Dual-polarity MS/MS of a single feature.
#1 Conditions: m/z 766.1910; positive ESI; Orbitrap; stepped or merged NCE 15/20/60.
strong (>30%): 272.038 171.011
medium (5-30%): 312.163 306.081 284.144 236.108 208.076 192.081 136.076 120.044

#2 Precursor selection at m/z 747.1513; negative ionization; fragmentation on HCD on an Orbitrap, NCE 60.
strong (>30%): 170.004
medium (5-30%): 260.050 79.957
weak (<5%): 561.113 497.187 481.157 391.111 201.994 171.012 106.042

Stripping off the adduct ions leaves 748.1572 from 766.1910 as [M+NH4]+; 748.1586 from 747.1513 as [M-H]-.
1. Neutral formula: C37H36N2O9S3
2. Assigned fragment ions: from the [M+NH4]+ precursor, 272.038 C14H10NO3S+, 171.011 C7H7O3S+
3. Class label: Benzenoids > Benzene and substituted derivatives > Phenylmethylamines
4. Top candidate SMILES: CCN(Cc1cccc(S(=O)(=O)[O-])c1)c1ccc(C(=C2C=CC(=[N+](CC)Cc3cccc(S(=O)(=O)O)c3)C=C2)c2ccccc2S(=O)(=O)O)cc1
5. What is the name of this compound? Brillant blue
